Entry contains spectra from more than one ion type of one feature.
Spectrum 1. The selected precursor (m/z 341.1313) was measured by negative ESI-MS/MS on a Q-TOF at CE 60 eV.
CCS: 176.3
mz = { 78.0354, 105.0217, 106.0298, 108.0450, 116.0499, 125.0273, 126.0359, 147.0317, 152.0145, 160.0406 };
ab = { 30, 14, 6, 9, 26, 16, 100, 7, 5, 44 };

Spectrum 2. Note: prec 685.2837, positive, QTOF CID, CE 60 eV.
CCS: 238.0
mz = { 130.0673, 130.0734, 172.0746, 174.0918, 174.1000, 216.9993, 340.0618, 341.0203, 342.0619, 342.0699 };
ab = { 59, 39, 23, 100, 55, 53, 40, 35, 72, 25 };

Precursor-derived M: 342.1386 from 341.1313 as [M-H]-, 342.1382 from 685.2837 as [2M+H]+.
Formula: C19H19FN2O3
Fragments: from the [2M+H]+ precursor, 174.0918 C11H12NO+, 172.0746 C11H10NO+
Smiles: CC(=O)N1CC(CCC(=O)Nc2cccc(O)c2F)c2ccccc21
